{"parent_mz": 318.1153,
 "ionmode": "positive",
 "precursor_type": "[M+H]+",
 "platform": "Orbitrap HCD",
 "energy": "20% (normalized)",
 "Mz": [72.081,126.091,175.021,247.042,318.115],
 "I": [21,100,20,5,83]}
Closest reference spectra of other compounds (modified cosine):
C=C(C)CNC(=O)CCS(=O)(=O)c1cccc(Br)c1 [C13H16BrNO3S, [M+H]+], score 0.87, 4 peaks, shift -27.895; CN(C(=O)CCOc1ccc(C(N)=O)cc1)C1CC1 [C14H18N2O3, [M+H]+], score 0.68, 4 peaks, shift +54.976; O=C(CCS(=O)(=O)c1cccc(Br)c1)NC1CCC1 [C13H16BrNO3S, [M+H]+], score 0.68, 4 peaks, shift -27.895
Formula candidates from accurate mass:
C18H12FN5 (+1.1 ppm), C10H13F6N5 (+1.6 ppm), C17H19NO3S (-1.7 ppm); 25 CHNOPSFCl formulas within 5 ppm
What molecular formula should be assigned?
C17H19NO3S
Which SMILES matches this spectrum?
O=C(CCS(=O)(=O)c1ccc2ccccc2c1)N1CCCC1
